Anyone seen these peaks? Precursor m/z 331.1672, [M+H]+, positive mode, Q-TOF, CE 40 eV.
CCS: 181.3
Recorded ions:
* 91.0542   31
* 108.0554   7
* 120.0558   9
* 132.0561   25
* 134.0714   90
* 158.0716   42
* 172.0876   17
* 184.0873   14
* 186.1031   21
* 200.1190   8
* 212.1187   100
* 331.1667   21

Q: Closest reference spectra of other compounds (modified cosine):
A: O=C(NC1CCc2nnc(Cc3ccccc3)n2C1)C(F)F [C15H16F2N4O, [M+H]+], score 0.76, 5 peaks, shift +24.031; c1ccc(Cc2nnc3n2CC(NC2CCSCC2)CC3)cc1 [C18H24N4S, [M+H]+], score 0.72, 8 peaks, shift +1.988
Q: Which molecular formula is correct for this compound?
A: C19H18N6
Q: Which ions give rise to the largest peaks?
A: 212.1187 C13H14N3+, 158.0716 C9H8N3+, 134.0714 C7H8N3+, 132.0561 C7H6N3+, 91.0542 C7H7+
Q: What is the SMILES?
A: C(c1ccccc1)c1nnc2n1CC(Nc1ncccc1C#N)CC2
